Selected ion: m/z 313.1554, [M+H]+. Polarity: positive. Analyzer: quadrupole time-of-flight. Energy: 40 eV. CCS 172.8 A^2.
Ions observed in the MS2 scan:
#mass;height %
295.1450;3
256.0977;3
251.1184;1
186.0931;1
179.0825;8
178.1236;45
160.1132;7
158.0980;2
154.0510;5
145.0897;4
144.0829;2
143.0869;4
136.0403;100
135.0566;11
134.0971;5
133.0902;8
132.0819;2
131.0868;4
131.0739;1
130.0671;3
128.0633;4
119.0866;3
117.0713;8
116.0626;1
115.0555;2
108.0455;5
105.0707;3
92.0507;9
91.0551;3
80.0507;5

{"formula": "C18H20N2O3", "groups": "amide, benzene ring, pyridine, morpholine", "smiles": "Cc1cc(=O)c(C(=O)N2CCOC(c3ccccc3C)C2)c[nH]1"}
